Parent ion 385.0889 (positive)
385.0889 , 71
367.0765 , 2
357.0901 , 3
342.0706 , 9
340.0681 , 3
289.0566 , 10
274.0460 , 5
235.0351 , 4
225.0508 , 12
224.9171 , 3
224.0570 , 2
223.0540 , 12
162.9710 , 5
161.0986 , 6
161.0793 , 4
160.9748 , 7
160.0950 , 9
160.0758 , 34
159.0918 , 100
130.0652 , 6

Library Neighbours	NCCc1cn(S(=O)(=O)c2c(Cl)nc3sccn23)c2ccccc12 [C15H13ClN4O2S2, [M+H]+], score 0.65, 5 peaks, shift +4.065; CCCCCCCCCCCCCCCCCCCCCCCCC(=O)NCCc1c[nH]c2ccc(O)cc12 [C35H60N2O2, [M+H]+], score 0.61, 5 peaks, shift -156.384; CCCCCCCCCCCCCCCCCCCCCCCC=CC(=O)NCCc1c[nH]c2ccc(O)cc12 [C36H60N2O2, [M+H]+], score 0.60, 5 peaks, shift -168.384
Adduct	[M+H]+
Formula	C19H17ClN4OS
Fragments	274.0460 C15H13ClNS+, 160.0758 C10H10NO+, 130.0652 C9H8N+
Instrument	Orbitrap ID-X
Collision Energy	NCE 20
